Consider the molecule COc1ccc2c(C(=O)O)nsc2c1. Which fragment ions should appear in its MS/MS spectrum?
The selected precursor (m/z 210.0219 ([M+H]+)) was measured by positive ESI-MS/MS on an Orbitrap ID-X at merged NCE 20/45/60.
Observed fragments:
65.0386 0.07, 120.0444 0.26, 120.9983 0.21, 148.9929 0.21, 159.0065 0.07, 164.0161 0.10, 182.0268 0.19, 210.0220 1.00
